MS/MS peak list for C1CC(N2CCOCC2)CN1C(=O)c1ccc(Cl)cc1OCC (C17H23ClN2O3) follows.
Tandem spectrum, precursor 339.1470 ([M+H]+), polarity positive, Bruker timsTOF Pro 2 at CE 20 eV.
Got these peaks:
155.0265[7] <C8H8ClO+>; 183.0213[90] <C9H8ClO2+>; 252.0790[6] <C13H15ClNO2+>
311.1171[4] <C15H20ClN2O3+>; 339.1478[100] <C17H24ClN2O3+>
